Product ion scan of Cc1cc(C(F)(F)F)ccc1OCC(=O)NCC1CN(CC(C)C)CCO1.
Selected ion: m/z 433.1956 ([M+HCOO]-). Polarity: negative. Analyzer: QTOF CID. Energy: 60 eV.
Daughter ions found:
175.038 -> I=100; 174.053 -> I=4; 155.031 -> I=63; 135.025 -> I=5; 89.025 -> I=5
CCS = 200.5
